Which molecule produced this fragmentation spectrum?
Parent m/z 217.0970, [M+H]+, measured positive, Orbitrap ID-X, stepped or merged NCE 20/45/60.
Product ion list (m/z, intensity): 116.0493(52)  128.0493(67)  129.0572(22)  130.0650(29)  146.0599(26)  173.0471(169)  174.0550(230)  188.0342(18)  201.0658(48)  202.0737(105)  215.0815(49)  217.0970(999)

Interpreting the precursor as [M+H]+ gives M = 217.0970 - 1.0073, i.e. 216.0897 Da.
Note: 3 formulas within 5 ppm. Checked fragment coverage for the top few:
C12H12N2O2 -0.7 ppm, 98%
C9H16ClF3 +2.1 ppm, 0%
C7H13ClN6 +3.2 ppm, 0%
Assigning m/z 174.0550 as C10H8NO2+ works for C12H12N2O2; the same peak has no subformula in C9H16ClF3.
Preferred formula C12H12N2O2 -- -0.7 ppm, RDBE 8, strongest fragment support.
Fragment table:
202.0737 C11H10N2O2+, loss of a methyl radical (CH3)
201.0658 C11H9N2O2+, loss of CH4
174.0550 C10H8NO2+, loss of C2H5N
173.0471 C10H7NO2+, loss of C2H6N
128.0493 C9H6N+, loss of C3H7NO2
Fragments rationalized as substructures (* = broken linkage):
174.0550 *c1cc(C(=O)O)c2ccccc2n1
173.0471 *c1cc(C(=O)O)c2ccccc2n1
128.0493 *c1cc(*)c2ccccc2n1
Identity: 2-(dimethylamino)quinoline-4-carboxylic acid, C12H12N2O2, structure CN(C)c1cc(C(=O)O)c2ccccc2n1.
